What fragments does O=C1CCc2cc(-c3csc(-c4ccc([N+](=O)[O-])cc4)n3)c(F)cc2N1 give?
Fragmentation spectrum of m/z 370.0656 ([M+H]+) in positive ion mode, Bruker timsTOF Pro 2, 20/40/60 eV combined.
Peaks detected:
strong (>30%): 324.0735 370.0655 [C18H13FN3O3S+]
medium (5-30%): 148.0552 [C9H7FN+] 192.0283 [C10H7FNS+] 193.0364 [C10H8FNS+] 221.0311 312.0747
weak (<5%): 165.0174 166.0251 178.0114 [C9H5FNS+] 282.0617 295.0744 323.0660 [C18H12FN2OS+] 326.0677 340.0634
Ion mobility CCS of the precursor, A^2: 188.6
